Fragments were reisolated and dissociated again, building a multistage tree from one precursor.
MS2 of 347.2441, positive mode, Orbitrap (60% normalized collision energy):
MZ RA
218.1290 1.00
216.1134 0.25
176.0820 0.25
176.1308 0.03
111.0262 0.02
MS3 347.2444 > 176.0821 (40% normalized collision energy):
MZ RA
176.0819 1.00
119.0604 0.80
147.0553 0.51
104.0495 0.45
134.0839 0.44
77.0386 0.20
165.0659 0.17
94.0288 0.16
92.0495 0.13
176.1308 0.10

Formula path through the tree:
C19H31N4O2+ -(C10H21NO)-> C9H10N3O+
- How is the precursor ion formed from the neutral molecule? [M+H]+
- What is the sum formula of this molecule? C19H30N4O2
- Structure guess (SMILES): CCC1(C)CN(C(=O)NCc2cc(C)nc(N3CCCC3)c2)CCO1
